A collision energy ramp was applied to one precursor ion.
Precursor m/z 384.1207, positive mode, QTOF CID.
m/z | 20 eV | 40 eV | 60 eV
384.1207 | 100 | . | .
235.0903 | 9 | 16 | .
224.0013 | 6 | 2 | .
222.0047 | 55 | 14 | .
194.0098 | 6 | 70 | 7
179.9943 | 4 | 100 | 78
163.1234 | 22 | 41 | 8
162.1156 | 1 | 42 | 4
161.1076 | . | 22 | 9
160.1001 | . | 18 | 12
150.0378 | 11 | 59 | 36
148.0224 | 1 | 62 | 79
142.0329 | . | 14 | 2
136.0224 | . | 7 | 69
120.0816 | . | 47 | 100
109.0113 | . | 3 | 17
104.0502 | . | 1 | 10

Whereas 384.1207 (C20H22N3OS2+) is the most intense fragment under gentle conditions, 120.0816 (C8H10N+) prevails under harsh ones.
Q: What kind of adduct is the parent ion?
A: [M+H]+
Q: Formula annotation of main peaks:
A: 235.0903 C12H15N2OS+, 222.0047 C10H8NOS2+, 194.0098 C9H8NS2+, 179.9943 C8H6NS2+, 163.1234 C10H15N2+, 162.1156 C10H14N2+, 161.1076 C10H13N2+, 160.1001 C10H12N2+
Q: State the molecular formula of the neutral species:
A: C20H21N3OS2
Q: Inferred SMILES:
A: O=C(CSCc1nc2ccccc2s1)N1CCN(c2ccccc2)CC1
